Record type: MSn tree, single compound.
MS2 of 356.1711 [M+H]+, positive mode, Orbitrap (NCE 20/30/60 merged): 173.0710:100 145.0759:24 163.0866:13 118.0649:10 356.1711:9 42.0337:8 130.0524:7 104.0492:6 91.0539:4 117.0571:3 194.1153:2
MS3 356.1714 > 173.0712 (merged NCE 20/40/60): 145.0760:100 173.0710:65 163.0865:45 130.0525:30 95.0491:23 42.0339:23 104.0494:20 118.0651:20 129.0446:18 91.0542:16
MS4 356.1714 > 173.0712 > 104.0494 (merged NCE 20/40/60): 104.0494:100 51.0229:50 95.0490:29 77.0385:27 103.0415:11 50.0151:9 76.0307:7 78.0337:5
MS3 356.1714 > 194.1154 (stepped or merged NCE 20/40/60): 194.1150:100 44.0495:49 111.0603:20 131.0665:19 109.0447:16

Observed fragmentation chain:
C18H22N5O3+ -(C8H13N3O2)-> C10H9N2O+ -(C3H3NO)-> C7H6N+
Deduce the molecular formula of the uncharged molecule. C18H21N5O3. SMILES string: CN1C(=O)NC2(CCN(C(=O)c3cc(C#N)cc(N(C)C)c3)CC2)C1=O.
